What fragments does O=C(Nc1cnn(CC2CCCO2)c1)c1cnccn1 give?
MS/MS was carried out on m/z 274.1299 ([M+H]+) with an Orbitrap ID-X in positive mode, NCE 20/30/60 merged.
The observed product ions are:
strong (>30%): 274.1301 [C13H16N5O2+]
medium (5-30%): 43.0178 [C2H3O+] 55.0540 [C4H7+] 57.0697 [C4H9+] 67.0540 [C5H7+] 85.0647 [C5H9O+] 97.0394 172.0618 [C8H6N5+] 190.0724 [C8H8N5O+] 256.1193 [C13H14N5O+]
weak (<5%): 41.0385 [C3H5+] 79.0288 [C4H3N2+] 202.0724 [C9H8N5O+]
